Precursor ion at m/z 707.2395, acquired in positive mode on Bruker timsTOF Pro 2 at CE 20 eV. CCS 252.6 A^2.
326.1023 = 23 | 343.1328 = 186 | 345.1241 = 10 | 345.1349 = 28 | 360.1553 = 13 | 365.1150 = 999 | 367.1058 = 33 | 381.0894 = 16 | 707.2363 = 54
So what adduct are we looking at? [2M+Na]+
Anyone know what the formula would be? C15H22N2O5S
